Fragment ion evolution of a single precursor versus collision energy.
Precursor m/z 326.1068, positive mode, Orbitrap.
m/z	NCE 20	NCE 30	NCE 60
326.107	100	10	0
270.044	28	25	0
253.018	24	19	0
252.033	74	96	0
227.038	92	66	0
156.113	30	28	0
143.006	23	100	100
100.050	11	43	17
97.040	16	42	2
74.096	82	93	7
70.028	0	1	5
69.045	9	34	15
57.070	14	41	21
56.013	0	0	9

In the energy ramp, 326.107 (C15H18ClFN3O2+) starts as the base peak and 143.006 (C7H5ClF+) ends as it.
adduct: [M+H]+
formula: C15H17ClFN3O2
smiles: CCCCNC(=O)Cc1noc(Cc2ccc(F)cc2Cl)n1
